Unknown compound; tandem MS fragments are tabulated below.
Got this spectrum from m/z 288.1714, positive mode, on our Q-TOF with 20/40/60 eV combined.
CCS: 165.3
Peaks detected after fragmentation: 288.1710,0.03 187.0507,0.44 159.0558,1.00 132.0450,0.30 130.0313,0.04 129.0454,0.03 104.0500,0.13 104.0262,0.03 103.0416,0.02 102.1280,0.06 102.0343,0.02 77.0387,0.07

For [M+H]+ the neutral molecule weighs 288.1714 - 1.0073 = 287.1641.
Against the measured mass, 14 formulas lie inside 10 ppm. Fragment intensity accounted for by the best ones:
C8H23ClFN7O +1.6 ppm, 49%
C7H23FN7O2P +2.2 ppm, 71%
C16H21N3O2 +2.6 ppm, 98%
C11H22ClN7 +5.6 ppm, 89%
Fragments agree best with C16H21N3O2, which has 8 rings plus double bonds and a +2.6 ppm error.
Here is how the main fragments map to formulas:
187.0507 C10H7N2O2+, loss of C6H15N
159.0558 C9H7N2O+, loss of C7H15NO
130.0313 C8H4NO+, loss of C8H18N2O
129.0454 C8H5N2+, loss of C8H17NO2
102.1280 C6H16N+, loss of C10H6N2O2
77.0387 C6H5+, loss of C10H17N3O2; phenyl
Our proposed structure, CC(C)N(C(=O)Cn1ncc2ccccc2c1=O)C(C)C, matches the formula C16H21N3O2.
